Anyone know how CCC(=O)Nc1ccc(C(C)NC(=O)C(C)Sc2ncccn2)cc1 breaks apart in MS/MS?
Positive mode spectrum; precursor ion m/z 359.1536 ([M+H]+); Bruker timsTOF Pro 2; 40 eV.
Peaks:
TALL (above 30% of base peak): 120.082 [C8H10N+] | MEDIUM (5-30%): 139.033 [C6H7N2S+] / 176.108 [C11H14NO+] | SHORT (below 5%): 103.055 [C8H7+] / 167.029 [C7H7N2OS+]
Ion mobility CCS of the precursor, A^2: 177.9
